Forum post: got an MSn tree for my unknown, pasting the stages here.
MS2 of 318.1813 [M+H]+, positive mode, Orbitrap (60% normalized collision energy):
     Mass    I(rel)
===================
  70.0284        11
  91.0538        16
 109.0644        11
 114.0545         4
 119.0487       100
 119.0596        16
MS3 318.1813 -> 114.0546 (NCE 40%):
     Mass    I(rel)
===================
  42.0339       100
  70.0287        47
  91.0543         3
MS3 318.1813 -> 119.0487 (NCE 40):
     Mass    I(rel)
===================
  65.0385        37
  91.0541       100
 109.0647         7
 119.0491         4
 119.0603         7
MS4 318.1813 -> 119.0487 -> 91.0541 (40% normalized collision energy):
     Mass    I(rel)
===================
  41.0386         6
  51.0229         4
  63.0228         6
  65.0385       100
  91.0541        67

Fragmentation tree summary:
C17H24N3O3+ -(C12H16N2O)-> C5H8NO2+
C17H24N3O3+ -(C9H17N3O2)-> C8H7O+ -(CO)-> C7H7+
{"formula": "C17H23N3O3", "smiles": "Cc1ccc(C(=O)N2CCN(C(=O)N3CCOCC3)CC2)cc1"}
